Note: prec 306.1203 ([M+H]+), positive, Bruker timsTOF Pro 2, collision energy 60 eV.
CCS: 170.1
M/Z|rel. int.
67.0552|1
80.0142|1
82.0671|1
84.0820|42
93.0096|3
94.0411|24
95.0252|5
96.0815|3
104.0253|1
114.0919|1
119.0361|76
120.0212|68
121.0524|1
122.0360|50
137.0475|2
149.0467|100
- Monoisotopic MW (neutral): 305.1124
- Molecular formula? C13H15N5O4
- What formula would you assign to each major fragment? 149.0467 C6H5N4O+, 120.0212 C5H2N3O+, 119.0361 C5H3N4+, 96.0815 C6H10N+, 84.0820 C5H10N+
- Structure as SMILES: CC1CCC(C(=O)O)N1C(=O)Cn1[nH]cc2c(=O)ncnc1-2
